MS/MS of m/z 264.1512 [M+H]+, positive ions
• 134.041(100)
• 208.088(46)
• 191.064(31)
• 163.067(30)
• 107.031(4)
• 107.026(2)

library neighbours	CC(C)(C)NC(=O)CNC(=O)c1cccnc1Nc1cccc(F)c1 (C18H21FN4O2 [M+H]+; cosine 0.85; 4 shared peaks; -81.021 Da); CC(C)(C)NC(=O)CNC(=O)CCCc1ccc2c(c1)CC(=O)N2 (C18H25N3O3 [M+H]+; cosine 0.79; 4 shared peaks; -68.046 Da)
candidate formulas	C14H18FN3O (+2.0 ppm), C13H23ClFNO (-4.9 ppm), C14H21N3S (-6.4 ppm); 10 CHNOPSFCl formulas within 10 ppm
formula	C14H18FN3O
fragments	208.088 C10H11FN3O+; 191.064 C10H8FN2O+; 163.067 C9H8FN2+; 134.041 C8H5FN+; 107.031 C7H4F+
neutral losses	C4H8 (butene) to 208.088
smiles	CC(C)(C)N(CC(N)=O)Cc1ccc(F)cc1C#N
name	2-{tert-butyl[(2-cyano-4-fluorophenyl)methyl]amino}acetamide
instrument	Bruker timsTOF Pro 2
collision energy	stepped 20/40/60 eV
ccs	157.6
